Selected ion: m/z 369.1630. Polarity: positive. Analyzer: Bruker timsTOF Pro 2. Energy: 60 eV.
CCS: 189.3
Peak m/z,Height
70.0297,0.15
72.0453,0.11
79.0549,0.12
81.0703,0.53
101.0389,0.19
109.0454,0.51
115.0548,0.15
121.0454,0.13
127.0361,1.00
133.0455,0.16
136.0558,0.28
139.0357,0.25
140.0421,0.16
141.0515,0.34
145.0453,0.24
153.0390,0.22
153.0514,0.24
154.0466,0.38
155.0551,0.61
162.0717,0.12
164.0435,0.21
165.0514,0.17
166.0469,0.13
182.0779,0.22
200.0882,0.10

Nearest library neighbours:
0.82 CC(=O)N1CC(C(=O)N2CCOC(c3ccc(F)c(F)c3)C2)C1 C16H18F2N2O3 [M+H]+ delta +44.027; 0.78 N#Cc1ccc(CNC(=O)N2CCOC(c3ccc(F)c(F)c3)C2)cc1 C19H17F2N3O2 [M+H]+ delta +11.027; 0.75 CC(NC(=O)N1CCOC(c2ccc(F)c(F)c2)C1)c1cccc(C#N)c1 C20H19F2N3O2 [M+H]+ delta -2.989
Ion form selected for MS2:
[M+H]+
Elemental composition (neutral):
C18H22F2N2O4
Anyone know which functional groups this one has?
carboxylic acid, urea, benzene ring, morpholine, aryl fluoride
Structural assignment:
O=C(O)C1CCC(NC(=O)N2CCOC(c3ccc(F)c(F)c3)C2)CC1
What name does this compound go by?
4-{[2-(3,4-difluorophenyl)morpholine-4-carbonyl]amino}cyclohexane-1-carboxylic acid
